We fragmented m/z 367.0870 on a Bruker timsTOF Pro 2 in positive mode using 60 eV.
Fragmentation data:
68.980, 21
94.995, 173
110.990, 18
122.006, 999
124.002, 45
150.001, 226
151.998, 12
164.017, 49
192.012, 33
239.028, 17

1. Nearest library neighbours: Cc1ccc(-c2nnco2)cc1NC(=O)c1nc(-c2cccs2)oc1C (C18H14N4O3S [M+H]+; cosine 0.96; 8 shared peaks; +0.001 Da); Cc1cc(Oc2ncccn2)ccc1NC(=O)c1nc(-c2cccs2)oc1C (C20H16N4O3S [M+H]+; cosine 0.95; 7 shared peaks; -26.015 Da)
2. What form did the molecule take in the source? [M+H]+
3. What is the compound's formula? C18H14N4O3S
4. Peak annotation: 192.012 C9H6NO2S+; 164.017 C8H6NOS+; 150.001 C7H4NOS+; 122.006 C6H4NS+
5. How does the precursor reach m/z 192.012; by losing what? C9H9N3O
6. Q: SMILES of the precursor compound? Cc1nnc(-c2ccccc2NC(=O)c2nc(-c3cccs3)oc2C)o1
